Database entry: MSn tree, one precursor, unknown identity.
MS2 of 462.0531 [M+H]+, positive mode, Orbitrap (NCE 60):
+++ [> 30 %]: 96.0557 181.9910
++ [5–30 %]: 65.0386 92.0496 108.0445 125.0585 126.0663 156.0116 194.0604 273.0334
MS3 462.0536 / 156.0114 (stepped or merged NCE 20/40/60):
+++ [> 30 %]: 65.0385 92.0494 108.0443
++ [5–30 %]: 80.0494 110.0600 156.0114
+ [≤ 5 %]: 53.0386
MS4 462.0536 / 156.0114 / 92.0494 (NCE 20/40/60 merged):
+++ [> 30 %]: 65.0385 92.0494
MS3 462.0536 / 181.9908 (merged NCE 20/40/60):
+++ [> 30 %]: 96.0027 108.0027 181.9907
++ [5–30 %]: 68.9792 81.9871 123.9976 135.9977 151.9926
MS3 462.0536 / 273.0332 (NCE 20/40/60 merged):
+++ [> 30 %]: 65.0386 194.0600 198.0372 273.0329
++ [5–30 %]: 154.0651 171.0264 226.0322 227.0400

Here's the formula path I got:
C18H16N5O6S2+, minus C12H10N4O4S gives C6H6NO2S+, minus O2S gives C6H6N+
C18H16N5O6S2+, minus C11H12N4O3S gives C7H4NO3S+
C18H16N5O6S2+, minus C5H7N3O3S gives C13H9N2O3S+
Q: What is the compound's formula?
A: C18H15N5O6S2
Q: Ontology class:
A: Benzenoids > Benzene and substituted derivatives > Benzenesulfonamides
Q: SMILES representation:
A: COc1nccnc1NS(=O)(=O)c1ccc(NC(=O)C=Cc2ccc([N+](=O)[O-])s2)cc1
Q: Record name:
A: Necrosulfonamide
